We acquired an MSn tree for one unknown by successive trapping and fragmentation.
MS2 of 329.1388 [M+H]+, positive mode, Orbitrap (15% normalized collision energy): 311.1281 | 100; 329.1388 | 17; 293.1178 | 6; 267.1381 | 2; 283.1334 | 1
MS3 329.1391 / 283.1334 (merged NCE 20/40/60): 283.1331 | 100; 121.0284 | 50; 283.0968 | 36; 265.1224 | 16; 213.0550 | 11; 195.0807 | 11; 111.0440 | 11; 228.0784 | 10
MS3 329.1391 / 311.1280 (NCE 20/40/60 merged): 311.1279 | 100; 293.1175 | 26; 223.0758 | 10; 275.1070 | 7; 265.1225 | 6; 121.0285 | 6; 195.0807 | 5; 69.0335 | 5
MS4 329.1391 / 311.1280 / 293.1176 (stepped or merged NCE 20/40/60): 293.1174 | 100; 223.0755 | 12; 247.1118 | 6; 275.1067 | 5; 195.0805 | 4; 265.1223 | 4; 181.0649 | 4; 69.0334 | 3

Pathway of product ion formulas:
C19H21O5+, minus CH2O2 gives C18H19O3+
C19H21O5+, minus H2O gives C19H19O4+, minus H2O gives C19H17O3+
Molecular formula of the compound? C19H20O5. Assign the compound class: Benzenoids > Tetralins. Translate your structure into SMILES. CC1CC(=O)C2=C(CCC3(O)C2C(=O)c2cccc(O)c2C3O)C1. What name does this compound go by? Panglimycin C.
